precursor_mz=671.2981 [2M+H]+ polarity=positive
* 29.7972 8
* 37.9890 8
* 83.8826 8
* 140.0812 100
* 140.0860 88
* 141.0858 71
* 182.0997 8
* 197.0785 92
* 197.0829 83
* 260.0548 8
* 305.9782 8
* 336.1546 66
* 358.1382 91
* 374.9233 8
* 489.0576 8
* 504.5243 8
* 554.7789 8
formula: C17H19F2N3O2
groups: amide; benzene ring; pyrazole; aryl fluoride
smiles: c1(C2(NC(=O)Cc3cc(C)[nH]n3)CCOCC2)ccc(F)cc1F
instrument: Bruker timsTOF Pro 2
collision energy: 40 eV
ccs: 243.9
